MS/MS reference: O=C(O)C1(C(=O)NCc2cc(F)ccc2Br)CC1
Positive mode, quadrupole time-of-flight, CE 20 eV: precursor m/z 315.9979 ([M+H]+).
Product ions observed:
95.0136: 2 | 97.0289: 17 | 113.0238: 19
186.9558: 100 | 203.9831: 7 | 218.0613: 4
268.9616: 15 | 297.9878: 83 | 315.9985: 17
Ion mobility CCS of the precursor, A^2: 158.1
